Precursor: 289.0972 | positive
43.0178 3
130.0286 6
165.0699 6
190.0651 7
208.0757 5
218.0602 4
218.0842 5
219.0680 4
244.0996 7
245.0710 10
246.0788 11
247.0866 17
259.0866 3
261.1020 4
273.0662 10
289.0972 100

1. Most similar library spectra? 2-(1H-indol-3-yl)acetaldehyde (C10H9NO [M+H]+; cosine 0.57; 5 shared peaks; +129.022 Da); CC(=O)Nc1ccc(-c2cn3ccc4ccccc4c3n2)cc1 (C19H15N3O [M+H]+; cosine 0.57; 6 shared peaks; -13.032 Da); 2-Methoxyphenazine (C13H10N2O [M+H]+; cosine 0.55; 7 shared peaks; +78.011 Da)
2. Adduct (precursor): [M+H-H2O]+
3. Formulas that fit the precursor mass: C18H14N2O3 (+0.1 ppm), C10H16ClFN6O2 (-0.8 ppm), C12H19ClF4O2 (-1.6 ppm), C10H18N4O5S (+2.3 ppm), C8H20FN2O7P (+4.2 ppm); 25 CHNOPSFCl formulas within 5 ppm
4. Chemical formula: C18H14N2O3
5. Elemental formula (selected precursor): C18H13N2O2+
6. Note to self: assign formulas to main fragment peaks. 273.0662 C17H9N2O2+; 247.0866 C16H11N2O+; 246.0788 C16H10N2O+
7. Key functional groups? amide; ketone; benzene ring
8. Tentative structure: Cc1cc(NC(=O)c2ccccc2C(=O)c2ccccc2)no1
9. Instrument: Orbitrap ID-X
10. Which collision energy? NCE 20/45/60 merged
